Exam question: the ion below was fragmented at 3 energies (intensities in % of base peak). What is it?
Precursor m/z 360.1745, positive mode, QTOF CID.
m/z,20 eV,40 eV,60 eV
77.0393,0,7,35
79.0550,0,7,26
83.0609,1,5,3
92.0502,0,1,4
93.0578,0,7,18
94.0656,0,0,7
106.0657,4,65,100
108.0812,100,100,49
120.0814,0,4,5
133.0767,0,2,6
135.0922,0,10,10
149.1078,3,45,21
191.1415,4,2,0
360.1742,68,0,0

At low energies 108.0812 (C7H10N+) dominates the spectrum; 106.0657 (C7H8N+) does so at high energies.
ADDUCT: [M+H]+
FRAGMENTS: 149.1078 C9H13N2+; 108.0812 C7H10N+; 106.0657 C7H8N+; 93.0578 C6H7N+; 77.0393 C6H5+
FORMULA: C19H25N3O2S
SMILES: Cc1cncc(CN2CCN(S(=O)(=O)c3cc(C)ccc3C)CC2)c1
NAME: 1-(2,5-dimethylbenzenesulfonyl)-4-[(5-methylpyridin-3-yl)methyl]piperazine
